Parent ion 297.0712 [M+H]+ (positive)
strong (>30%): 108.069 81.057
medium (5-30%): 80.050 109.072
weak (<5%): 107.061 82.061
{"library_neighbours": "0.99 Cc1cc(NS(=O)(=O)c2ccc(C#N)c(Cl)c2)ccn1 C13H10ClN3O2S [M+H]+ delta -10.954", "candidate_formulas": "C13H11ClF2N4 (-0.4 ppm), C13H13FN2O3S (+2.8 ppm), C24H8 (+4.5 ppm), C10H17ClF4OS (+4.9 ppm); 60 CHNOPSFCl formulas within 10 ppm", "formula": "C13H13FN2O3S", "fragments": "108.069 C6H8N2+, 107.061 C6H7N2+, 80.050 C5H6N+", "smiles": "c1(OC)cc(S(=O)(=O)Nc2ccc(C)nc2)ccc1F", "name": "4-fluoro-3-methoxy-N-(6-methylpyridin-3-yl)benzene-1-sulfonamide", "instrument": "Bruker timsTOF Pro 2", "collision_energy": "40 eV", "ccs": "168.4"}
